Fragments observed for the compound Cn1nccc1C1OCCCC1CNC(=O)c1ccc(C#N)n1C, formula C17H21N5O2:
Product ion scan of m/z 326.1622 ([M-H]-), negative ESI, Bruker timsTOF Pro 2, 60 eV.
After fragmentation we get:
{[89.0154, 100] C5HN2-, [90.0232, 62] C5H2N2-, [103.0312, 11] C6H3N2-, [105.0465, 29] C6H5N2-}
